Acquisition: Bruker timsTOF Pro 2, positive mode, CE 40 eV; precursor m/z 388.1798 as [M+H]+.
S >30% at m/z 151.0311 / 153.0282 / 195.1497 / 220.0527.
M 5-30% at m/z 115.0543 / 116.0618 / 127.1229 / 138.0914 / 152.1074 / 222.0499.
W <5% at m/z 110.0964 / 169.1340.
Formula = C21H26ClN3O2
Smiles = Cc1nc(C(C)N2CCC(NC(=O)C3CC3)CC2)oc1-c1ccc(Cl)cc1
Name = N-(1-{1-[5-(4-chlorophenyl)-4-methyl-1,3-oxazol-2-yl]ethyl}piperidin-4-yl)cyclopropanecarboxamide
